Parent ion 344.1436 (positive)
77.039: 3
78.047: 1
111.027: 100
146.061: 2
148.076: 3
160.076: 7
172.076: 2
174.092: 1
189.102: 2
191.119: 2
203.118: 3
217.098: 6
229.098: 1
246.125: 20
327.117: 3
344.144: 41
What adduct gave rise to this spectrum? [M+H]+. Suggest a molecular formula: C18H21N3O2S. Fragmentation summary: 246.125 C13H16N3O2+; 217.098 C12H13N2O2+; 160.076 C10H10NO+; 111.027 C6H7S+; 77.039 C6H5+. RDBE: 10. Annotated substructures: urea, pyridine, piperidine, thiophene. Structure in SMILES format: Cc1cscc1CNC(=O)N1CC2CC(C1)c1cccc(=O)n1C2. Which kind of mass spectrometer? Bruker timsTOF Pro 2. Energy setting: stepped 20/40/60 eV.
